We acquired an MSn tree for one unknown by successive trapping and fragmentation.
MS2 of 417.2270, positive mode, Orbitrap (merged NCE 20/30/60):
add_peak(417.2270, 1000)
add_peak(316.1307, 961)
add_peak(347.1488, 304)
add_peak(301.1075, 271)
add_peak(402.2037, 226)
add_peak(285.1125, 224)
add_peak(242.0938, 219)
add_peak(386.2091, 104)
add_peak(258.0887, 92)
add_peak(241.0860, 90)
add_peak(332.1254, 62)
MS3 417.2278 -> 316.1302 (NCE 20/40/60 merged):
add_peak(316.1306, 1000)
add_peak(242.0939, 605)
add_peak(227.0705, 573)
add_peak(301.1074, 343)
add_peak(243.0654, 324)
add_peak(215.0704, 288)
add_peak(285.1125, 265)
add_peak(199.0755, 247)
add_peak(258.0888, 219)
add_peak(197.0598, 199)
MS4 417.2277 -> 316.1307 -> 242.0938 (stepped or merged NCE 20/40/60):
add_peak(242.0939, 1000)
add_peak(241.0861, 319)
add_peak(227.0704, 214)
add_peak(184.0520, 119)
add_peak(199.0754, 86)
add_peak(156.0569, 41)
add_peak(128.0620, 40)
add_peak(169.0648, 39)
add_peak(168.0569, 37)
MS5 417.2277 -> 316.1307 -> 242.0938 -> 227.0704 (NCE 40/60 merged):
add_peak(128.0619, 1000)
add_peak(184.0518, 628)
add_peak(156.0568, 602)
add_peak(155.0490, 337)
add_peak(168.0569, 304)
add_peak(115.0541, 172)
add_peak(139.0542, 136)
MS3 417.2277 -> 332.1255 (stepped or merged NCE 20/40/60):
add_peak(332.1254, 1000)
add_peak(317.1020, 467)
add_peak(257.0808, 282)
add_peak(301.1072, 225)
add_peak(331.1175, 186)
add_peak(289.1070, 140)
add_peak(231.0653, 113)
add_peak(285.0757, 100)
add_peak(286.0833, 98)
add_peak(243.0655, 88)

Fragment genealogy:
C24H33O6+ -(C6H13O)-> C18H20O5+
C24H33O6+ -(C6H13)-> C18H20O6+
{"adduct": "[M+H]+", "formula": "C24H32O6", "class": "Phenylpropanoids and polyketides > Tannins > Hydrolyzable tannins", "smiles": "COc1cc2c(c(OC)c1OC)-c1c(cc(OC)c(OC)c1OC)CC(C)C(C)C2", "name": "schisandrin A"}
